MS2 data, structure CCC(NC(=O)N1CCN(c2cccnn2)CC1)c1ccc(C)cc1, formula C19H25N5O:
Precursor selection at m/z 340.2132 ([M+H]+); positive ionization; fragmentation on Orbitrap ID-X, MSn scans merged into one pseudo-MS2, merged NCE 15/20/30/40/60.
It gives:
ms2 <- data.frame(masses = c(70.0650, 77.0385, 79.0541, 95.0491, 95.0603, 96.0556, 103.0541, 105.0697, 120.0556, 122.0712, 133.1011, 148.0869, 163.0615, 165.1135, 191.0928, 208.1193),
  heights = c(7, 9, 12, 10, 8, 12, 7, 74, 6, 61, 41, 27, 8, 100, 30, 63),
  annotation = c("C4H8N+", "C6H5+", "C6H7+", NA, "C5H7N2+", "C4H6N3+", "C8H7+", "C8H9+", "C6H6N3+", "C6H8N3+", "C10H13+", "C8H10N3+", "C7H7N4O+", "C8H13N4+", "C9H11N4O+", "C9H14N5O+"))
